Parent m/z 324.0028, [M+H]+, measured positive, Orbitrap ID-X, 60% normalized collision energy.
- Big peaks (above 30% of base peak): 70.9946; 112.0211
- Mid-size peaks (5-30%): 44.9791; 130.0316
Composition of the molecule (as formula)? C13H10ClN3OS2
Write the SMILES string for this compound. Cc1nc(CSc2nnc(-c3ccc(Cl)cc3)o2)cs1
Name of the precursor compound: 2-(4-chlorophenyl)-5-{[(2-methyl-1,3-thiazol-4-yl)methyl]sulfanyl}-1,3,4-oxadiazole
